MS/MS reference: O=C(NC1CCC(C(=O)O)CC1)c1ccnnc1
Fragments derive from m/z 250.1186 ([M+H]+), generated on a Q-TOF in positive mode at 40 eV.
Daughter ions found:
'81.046': 999 "C4H5N2+"
'124.051': 952 "C5H6N3O+"
'109.040': 448 "C5H5N2O+"
'107.025': 270 "C5H3N2O+"
'96.081': 213 "C6H10N+"
'79.030': 148 "C4H3N2+"
'142.087': 147 "C7H12NO2+"
'81.070': 131 "C6H9+"
'97.040': 106
'82.030': 88 "C4H4NO+"
'79.056': 75 "C6H7+"
'250.118': 64 "C12H16N3O3+"
